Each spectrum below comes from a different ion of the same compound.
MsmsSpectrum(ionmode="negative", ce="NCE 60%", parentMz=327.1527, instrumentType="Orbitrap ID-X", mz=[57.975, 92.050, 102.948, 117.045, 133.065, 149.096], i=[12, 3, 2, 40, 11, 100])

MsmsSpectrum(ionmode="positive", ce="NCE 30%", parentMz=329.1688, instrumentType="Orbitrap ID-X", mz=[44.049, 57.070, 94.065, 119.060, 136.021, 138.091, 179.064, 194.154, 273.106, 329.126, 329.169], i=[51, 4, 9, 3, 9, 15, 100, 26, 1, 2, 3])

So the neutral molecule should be 328.1600 from 327.1527 as [M-H]-; 328.1615 from 329.1688 as [M+H]+.
Q: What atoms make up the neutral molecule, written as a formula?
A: C19H24N2OS
Q: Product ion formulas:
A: from the [M+H]+ precursor, 194.154 C12H20NO+, 179.064 C9H11N2S+, 138.091 C8H12NO+, 94.065 C6H8N+, 44.049 C2H6N+
Q: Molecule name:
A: 1-[2-(4-tert-butylphenoxy)ethyl]-3-phenylthiourea
Q: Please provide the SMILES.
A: CC(C)(C)c1ccc(OCCNC(=S)Nc2ccccc2)cc1
